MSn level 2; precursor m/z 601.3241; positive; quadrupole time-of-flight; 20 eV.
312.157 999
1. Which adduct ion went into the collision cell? [2M+Na]+
2. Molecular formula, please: C17H23NO3
3. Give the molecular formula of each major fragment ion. 312.157 C17H23NNaO3+
